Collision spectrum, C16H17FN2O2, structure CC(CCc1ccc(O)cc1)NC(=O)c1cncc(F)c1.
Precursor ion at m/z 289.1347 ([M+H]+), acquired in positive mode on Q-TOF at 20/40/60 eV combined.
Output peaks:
71.0291 <3>
77.0386 <8>
78.0338 <5>
96.0244 <15>
98.0401 <51>
107.0493 <100>
124.0196 <10>
126.0354 <6>
141.0463 <51>
149.0967 <3>
289.1353 <56>
CCS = 163.4
